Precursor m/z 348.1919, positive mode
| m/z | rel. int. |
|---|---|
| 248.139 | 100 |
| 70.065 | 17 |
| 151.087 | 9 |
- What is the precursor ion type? [M+H]+
- Give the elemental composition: C18H25N3O4
- Fragmentation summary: 248.139 C13H18N3O2+; 151.087 C8H11N2O+; 70.065 C4H8N+
- Any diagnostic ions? 70.065 = pyrrolinium (proline/pyrrolidine immonium)
- How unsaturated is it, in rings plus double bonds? 8
- Compound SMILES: CC(C)(C)OC(=O)N1CCCC1C(=O)N1CC(Oc2cccnc2)C1
- MS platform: Orbitrap ID-X
- CE: NCE 20
